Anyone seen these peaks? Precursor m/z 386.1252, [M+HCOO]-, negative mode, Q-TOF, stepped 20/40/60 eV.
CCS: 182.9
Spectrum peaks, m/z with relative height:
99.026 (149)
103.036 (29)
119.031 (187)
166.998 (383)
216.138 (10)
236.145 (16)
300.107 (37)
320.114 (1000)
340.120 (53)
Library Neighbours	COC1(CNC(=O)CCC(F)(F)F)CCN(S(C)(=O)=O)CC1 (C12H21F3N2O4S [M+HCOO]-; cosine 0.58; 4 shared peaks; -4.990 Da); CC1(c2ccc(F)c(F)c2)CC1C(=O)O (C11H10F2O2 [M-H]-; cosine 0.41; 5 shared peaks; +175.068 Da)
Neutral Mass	341.1272
Formula	C14H22F3NO3S
Fragments	320.114 C14H20F2NO3S-; 166.998 C5H5F2O2S-; 119.031 C5H5F2O-
Name	1,1-dioxo-N-[(2,2,3,3-tetramethylcyclopropyl)methyl]-4-(trifluoromethyl)-1lambda6-thiolane-3-carboxamide
Smiles	FC(F)(F)C1CS(=O)(=O)CC1C(=O)NCC1C(C)(C)C1(C)C
